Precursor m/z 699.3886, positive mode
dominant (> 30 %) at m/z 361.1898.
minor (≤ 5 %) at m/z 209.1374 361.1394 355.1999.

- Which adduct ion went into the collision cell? [2M+Na]+
- What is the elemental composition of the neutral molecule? C21H26N2O2
- Annotated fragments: 361.1898 C21H26N2NaO2+
- How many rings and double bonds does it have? 10
- Instrument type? Bruker timsTOF Pro 2
- Which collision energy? 40 eV
- Collision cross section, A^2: 252.1
